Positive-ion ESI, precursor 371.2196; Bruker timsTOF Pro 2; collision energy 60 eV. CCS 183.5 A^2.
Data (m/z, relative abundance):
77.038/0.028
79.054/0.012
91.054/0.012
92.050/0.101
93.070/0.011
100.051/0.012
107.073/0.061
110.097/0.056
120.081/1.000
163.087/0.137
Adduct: [M+H]+
Formula: C19H26N6O2
Smiles: Cc1ccc(CCNC(=O)N2CCC(C3CC3)C2c2n[nH]c(=O)n2C)nc1
